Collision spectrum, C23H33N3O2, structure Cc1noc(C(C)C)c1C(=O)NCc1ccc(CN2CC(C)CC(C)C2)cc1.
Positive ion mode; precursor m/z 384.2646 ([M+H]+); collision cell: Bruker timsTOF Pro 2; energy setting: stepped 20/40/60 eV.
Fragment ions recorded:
384.2652 → 79
271.1447 → 21
152.0714 → 100
126.0919 → 6
114.1282 → 3
112.1126 → 3
82.0288 → 6
